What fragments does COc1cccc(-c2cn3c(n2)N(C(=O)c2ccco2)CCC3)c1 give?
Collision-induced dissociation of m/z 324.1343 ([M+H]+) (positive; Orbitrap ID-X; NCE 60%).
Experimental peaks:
<peaks>
'95.012': 68
'174.079': 14
'185.095': 4
'201.089': 6
'213.090': 9
'214.097': 4
'228.113': 100
'229.121': 27
'230.129': 9
'253.121': 5
'281.116': 7
'324.134': 7
</peaks>
